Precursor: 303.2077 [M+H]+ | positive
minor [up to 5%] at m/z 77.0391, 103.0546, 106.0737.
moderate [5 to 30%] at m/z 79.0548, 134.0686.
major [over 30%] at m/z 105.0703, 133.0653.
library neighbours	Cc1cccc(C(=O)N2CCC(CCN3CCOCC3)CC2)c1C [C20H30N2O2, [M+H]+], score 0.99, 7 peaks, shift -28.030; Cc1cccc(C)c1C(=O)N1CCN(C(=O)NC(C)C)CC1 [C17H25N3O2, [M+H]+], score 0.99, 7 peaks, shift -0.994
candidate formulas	C16H31O3P (-2.2 ppm), C18H26N2O2 (+3.3 ppm), C8H24F2N8O2 (+4.6 ppm), C11H23FN8O (+8.4 ppm), C13H24F2N6 (-8.7 ppm); 12 CHNOPSFCl formulas within 10 ppm
formula	C18H26N2O2
fragments	133.0653 C9H9O+; 105.0703 C8H9+; 79.0548 C6H7+
diagnostic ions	77.0391 = phenyl
smiles	c1cc(C)cc(C)c1C(=O)N1CCN(C2CCOCC2)CC1
name	1-(2,4-dimethylbenzoyl)-4-(oxan-4-yl)piperazine
instrument	Bruker timsTOF Pro 2
collision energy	40 eV
ccs	180.5
